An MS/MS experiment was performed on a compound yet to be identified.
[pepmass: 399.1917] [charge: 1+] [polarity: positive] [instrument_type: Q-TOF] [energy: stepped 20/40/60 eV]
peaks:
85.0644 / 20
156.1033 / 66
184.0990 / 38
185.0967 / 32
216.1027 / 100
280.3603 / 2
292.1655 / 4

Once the [M+H]+ adduct is accounted for, M = 399.1917 - 1.0073 = 398.1844 Da.
The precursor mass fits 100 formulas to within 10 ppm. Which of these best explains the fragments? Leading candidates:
C13H28F2N8S2 -0.5 ppm, 99%
C22H26N2O5 +0.6 ppm, 99%
C15H26N8O3S -1.1 ppm, 99%
Equal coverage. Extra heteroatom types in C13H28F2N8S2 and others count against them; C22H26N2O5 stands (+0.6 ppm, RDBE 11).
Here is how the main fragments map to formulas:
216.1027 C13H14NO2+, loss of C9H13NO3
156.1033 C8H14NO2+, loss of C14H13NO3
85.0644 C5H9O+, loss of C17H18N2O4
Candidate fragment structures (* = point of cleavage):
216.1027 *Nc1ccc(Oc2ccccc2OC)cc1
156.1033 *C(C)NC(=O)C1CCOCC1
85.0644 *C1CCOCC1
Solution: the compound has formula C22H26N2O5 and SMILES COc1ccccc1Oc1ccc(NC(=O)C(C)NC(=O)C2CCOCC2)cc1.
